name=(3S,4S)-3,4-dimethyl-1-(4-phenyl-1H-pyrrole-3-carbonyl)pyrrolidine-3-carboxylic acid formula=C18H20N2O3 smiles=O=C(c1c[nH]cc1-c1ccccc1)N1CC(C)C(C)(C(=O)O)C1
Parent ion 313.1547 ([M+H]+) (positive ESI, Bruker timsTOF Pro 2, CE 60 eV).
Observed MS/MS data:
# dominant [over 30%]
115.055, 142.066 [C10H8N+]
# intermediate [5 to 30%]
141.058 [C10H7N+], 170.061 [C11H8NO+]
# minor [up to 5%]
89.039, 98.097 [C6H12N+], 140.050 [C10H6N+]
Collision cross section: 173.9
